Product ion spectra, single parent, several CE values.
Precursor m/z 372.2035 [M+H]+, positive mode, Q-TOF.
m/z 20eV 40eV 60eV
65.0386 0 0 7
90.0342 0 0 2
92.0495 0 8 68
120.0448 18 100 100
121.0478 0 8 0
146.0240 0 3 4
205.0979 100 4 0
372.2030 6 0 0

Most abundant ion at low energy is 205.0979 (C11H13N2O2+); at high energy it is 120.0448 (C7H6NO+).
1. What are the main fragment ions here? 205.0979 C11H13N2O2+; 120.0448 C7H6NO+; 92.0495 C6H6N+
2. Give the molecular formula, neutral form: C19H25N5O3
3. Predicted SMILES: Cc1noc(C2CCN(C(=O)c3ccc(NC(=O)NC(C)C)cc3)CC2)n1
